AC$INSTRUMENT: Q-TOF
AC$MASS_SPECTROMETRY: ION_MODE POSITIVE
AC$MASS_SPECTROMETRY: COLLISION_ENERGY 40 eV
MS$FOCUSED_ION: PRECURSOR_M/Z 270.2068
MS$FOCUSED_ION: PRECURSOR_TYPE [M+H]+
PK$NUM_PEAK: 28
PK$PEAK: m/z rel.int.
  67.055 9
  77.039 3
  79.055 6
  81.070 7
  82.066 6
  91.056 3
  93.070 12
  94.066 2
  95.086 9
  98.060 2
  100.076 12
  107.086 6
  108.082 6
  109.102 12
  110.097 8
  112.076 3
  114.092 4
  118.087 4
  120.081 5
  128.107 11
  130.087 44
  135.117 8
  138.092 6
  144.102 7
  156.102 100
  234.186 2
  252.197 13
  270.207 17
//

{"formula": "C15H27NO3", "smiles": "OCC1CC(O)CN1CC1CCC2(CCCCC2)O1", "name": "5-(hydroxymethyl)-1-({1-oxaspiro[4.5]decan-2-yl}methyl)pyrrolidin-3-ol"}
